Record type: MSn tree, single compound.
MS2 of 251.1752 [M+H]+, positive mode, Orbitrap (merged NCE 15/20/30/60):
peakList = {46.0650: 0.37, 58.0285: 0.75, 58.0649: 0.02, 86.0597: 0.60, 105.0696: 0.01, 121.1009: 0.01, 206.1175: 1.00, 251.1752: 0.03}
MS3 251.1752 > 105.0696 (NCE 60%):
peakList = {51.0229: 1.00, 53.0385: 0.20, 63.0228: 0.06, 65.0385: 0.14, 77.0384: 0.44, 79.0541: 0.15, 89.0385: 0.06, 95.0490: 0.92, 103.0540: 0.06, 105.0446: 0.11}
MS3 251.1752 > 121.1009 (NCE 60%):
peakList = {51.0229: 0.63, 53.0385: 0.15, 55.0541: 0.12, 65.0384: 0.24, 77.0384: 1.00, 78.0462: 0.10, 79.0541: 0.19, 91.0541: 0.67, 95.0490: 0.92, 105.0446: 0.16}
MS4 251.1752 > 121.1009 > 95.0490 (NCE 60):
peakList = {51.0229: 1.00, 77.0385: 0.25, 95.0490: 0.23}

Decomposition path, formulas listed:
C14H23N2O2+ -(C6H14N2O2)-> C8H9+
Formula	C14H22N2O2
Class	Benzene and substituted derivatives / Phenoxy compounds
Smiles	CCN(C)C(=O)Oc1cccc(C(C)N(C)C)c1
Name	rivastigmine
